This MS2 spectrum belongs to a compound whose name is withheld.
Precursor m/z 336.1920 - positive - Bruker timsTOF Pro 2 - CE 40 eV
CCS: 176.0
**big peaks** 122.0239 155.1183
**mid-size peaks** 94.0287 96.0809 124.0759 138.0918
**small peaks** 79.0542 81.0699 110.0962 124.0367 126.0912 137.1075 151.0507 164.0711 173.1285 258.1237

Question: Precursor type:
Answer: [M+H]+
Question: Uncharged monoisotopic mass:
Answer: 335.1845
Question: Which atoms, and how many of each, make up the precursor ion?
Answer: C17H26N3O4+
Question: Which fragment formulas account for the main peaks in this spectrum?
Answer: 155.1183 C8H15N2O+, 138.0918 C8H12NO+, 124.0759 C7H10NO+, 122.0239 C6H4NO2+, 96.0809 C6H10N+
Question: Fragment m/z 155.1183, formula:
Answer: C8H15N2O+
Question: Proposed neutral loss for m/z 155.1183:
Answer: C9H11NO3
Question: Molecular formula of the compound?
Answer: C17H25N3O4
Question: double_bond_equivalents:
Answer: 7
Question: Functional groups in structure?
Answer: amide; alcohol; pyridine; piperidine
Question: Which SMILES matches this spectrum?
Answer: CNC(=O)CC1(O)CCCN(C(=O)c2cccnc2OC(C)C)C1
